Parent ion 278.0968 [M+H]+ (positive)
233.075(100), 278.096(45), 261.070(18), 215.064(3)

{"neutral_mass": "277.0885", "candidate_formulas": "C11H9F2N7 (+2.8 ppm), C13H15N3O2S (+3.7 ppm), C8H16ClN7S (+6.8 ppm), C7H18Cl2FN5O (+8.2 ppm), C6H18ClFN5O2P (+8.9 ppm); 32 CHNOPSFCl formulas within 10 ppm", "formula": "C13H15N3O2S", "neutral_losses": "H3N (ammonia) to 261.070; CH3NO (formamide (or NH3 + CO)) to 233.075", "smiles": "Cc1cccc2nc(N3CC(O)CC3C(N)=O)sc12", "instrument": "Bruker timsTOF Pro 2", "collision_energy": "20 eV", "ccs": "159.5"}
